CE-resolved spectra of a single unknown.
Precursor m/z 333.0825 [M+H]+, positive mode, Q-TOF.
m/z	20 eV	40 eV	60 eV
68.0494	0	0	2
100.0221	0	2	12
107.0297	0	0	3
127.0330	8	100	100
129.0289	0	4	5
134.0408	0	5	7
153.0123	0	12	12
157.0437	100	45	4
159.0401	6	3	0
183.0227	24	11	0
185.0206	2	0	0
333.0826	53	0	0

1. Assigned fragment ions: 127.0330 C5H7N2S+
2. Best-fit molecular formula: C15H13FN4O2S
3. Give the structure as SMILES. N#Cc1ccc(F)c(CNC(=O)Nc2nc3c(s2)COCC3)c1
